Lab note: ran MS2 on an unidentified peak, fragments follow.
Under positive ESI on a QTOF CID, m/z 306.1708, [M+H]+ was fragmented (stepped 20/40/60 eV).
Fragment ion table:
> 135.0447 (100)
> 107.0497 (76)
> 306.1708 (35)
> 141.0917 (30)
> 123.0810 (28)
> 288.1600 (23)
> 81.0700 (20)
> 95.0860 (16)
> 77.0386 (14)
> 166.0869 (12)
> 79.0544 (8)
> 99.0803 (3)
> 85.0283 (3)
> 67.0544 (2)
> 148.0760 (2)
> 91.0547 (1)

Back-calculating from [M+H]+, 306.1708 - 1.0073 yields a neutral mass of 305.1635 Da.
At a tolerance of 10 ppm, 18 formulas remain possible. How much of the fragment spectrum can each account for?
C10H23N7O2S +0.4 ppm, 62%
C17H23NO4 +2.7 ppm, 99%
C11H24N5O3P +6.1 ppm, 69%
C10H20FN7O3 +7.7 ppm, 69%
Consensus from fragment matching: C17H23NO4 (+2.7 ppm error, RDBE 7).
Top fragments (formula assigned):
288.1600 C17H22NO3+, loss of water (H2O)
166.0869 C9H12NO2+, loss of C8H12O2
141.0917 C8H13O2+, loss of C9H11NO2
135.0447 C8H7O2+, loss of C9H17NO2
123.0810 C8H11O+, loss of C9H13NO3
107.0497 C7H7O+, loss of C10H17NO3
95.0860 C7H11+, loss of C10H13NO4
81.0700 C6H9+, loss of C11H15NO4
77.0386 C6H5+, loss of C11H19NO4; phenyl
Substructure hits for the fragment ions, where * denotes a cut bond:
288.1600 *C(=O)c1ccc(CN(C)C(=O)CCC2CCC(C)O2)cc1
166.0869 *N(C)Cc1ccc(C(=O)O)cc1
141.0917 *C(=O)CCC1CCC(C)O1
135.0447 *Cc1ccc(C(=O)O)cc1
Everything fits c1cc(C(=O)O)ccc1CN(C)C(=O)CCC1CCC(C)O1, a C17H23NO4 molecule.
The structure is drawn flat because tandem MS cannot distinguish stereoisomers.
